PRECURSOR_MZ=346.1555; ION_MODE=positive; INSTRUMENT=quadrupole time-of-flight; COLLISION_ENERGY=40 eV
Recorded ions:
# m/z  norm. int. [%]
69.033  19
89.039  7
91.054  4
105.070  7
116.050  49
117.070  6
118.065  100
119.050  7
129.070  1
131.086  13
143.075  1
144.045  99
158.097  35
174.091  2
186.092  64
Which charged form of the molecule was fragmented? [M+H]+. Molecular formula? C21H19N3O2. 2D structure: Cc1ccc(-c2nc(CCNC(=O)c3cc(C#N)ccc3C)co2)cc1.
